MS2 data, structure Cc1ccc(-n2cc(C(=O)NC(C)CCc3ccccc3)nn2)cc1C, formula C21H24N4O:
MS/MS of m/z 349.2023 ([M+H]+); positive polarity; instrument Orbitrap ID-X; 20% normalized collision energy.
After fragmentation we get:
91.0540 269 C7H7+
132.0805 48 C9H10N+
134.0962 77 C9H12N+
141.0696 79
146.0961 999 C10H12N+
148.1117 38 C10H14N+
161.1070 53
172.0755 266
172.1118 45
174.0912 47 C11H12NO+
183.0803 40
189.1020 141
217.1082 87 C11H13N4O+
262.1227 68
262.1589 97
286.1589 48
293.2012 64
304.1696 203
321.1958 264
349.2006 125 C21H25N4O+
